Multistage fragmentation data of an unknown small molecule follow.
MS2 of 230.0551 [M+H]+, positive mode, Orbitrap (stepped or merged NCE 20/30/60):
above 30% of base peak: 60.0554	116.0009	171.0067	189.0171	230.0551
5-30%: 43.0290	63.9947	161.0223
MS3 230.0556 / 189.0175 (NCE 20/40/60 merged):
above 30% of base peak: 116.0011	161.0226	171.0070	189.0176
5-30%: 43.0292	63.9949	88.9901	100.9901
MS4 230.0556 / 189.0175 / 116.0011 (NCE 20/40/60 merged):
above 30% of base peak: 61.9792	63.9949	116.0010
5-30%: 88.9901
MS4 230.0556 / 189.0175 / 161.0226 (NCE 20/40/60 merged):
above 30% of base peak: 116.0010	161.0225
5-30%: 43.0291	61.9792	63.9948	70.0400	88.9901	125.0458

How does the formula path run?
C6H9ClN7O+, minus C3H5 gives C3H4ClN7O+
Formula: C6H8ClN7O
Smiles: NC(N)=NC(=O)c1nc(Cl)c(N)nc1N
Name: Amiloride
